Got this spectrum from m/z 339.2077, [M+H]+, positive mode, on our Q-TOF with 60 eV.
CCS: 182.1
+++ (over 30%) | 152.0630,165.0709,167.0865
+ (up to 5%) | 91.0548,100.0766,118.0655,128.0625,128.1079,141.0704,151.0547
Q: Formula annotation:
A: C21H26N2O2
Q: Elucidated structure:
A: O=C(NCCCN1CCOCC1)C(c1ccccc1)c1ccccc1
Q: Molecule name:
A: N-[3-(morpholin-4-yl)propyl]-2,2-diphenylacetamide
